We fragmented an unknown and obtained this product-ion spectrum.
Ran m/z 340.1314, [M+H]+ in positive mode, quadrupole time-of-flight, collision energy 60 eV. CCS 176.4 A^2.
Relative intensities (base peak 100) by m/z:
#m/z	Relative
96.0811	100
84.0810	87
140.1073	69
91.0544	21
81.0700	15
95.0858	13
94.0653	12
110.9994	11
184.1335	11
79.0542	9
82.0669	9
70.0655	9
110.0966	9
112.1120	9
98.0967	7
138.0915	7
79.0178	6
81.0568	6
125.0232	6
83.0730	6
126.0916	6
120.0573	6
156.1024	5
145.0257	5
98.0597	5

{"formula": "C17H22ClNO4", "smiles": "c1(Cl)ccccc1OC(C)C(=O)N1CCCC(CCC(=O)O)C1"}
